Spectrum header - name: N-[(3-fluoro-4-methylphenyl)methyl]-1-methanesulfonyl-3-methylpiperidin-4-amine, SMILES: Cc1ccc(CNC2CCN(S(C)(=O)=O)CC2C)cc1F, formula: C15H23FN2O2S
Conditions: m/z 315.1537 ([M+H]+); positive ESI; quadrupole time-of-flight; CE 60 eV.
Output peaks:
+++, >30%	123.0612 / 103.0547 / 77.0388
++, 5-30%	98.0970 / 97.0457
+, <5%	121.0453 / 102.0470 / 101.0396 / 96.0808 / 95.0294 / 82.0655
